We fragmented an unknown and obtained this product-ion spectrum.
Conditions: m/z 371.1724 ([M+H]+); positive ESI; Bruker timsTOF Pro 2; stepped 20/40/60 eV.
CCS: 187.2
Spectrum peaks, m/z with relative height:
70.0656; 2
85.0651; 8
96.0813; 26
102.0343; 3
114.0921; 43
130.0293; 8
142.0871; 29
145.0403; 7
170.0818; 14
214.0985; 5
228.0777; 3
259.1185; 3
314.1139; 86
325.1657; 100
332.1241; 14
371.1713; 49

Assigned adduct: [M+H]+. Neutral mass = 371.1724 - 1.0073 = 370.1651 Da.
Exam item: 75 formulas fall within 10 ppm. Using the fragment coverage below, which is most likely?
C17H27N2O5P -1.7 ppm, 96%
C19H22N4O4 +2.8 ppm, 96%
C17H24F2N4OS +3.3 ppm, 96%
C13H23N8O3P +5.5 ppm, 95%
Coverage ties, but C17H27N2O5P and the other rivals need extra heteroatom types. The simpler C19H22N4O4 is right (+2.8 ppm; RDBE 11).
Interpretation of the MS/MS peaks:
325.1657 C18H21N4O2+, loss of CH2O2
314.1139 C16H16N3O4+, loss of C3H7N
214.0985 C12H12N3O+, loss of C7H11NO3
145.0403 C8H5N2O+, loss of C11H18N2O3
142.0871 C7H12NO2+, loss of C12H11N3O2
130.0293 C8H4NO+, loss of C11H19N3O3
114.0921 C6H12NO+, loss of C13H11N3O3
96.0813 C6H10N+, loss of C13H13N3O4
85.0651 C5H9O+, loss of C14H14N4O3
Solution: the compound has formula C19H22N4O4 and SMILES C=CCNC(=O)c1cccc(-c2noc(CN3CCCCC(O)C3=O)n2)c1.
